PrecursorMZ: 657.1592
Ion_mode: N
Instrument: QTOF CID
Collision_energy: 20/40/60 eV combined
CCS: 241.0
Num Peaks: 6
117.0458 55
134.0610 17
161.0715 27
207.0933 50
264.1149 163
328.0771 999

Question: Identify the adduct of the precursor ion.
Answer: [2M-H]-
Question: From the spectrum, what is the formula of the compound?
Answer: C16H15N3O3S
Question: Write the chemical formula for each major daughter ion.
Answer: 117.0458 C7H5N2-
Question: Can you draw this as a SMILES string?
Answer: CNC(=O)c1cccc(CNS(=O)(=O)c2ccc(C#N)cc2)c1
